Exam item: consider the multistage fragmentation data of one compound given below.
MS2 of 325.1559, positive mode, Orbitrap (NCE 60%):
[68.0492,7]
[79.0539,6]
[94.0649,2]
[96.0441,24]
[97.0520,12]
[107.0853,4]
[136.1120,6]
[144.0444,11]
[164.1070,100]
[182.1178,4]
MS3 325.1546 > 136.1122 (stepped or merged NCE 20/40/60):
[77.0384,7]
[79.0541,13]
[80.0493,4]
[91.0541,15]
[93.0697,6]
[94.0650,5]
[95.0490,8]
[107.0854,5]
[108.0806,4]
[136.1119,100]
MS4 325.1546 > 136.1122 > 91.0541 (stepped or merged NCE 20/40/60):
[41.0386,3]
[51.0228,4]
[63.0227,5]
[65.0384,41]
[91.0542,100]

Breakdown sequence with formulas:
C19H21N2O3+ -(C10H7NO3)-> C9H14N+ -(C2H7N)-> C7H7+
- What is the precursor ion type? [M+H]+
- Which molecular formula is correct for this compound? C19H20N2O3
- Which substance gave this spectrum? dolasetron
- Any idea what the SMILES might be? O=C(OC1CC2CC3CC(C1)N2CC3=O)c1c[nH]c2ccccc12
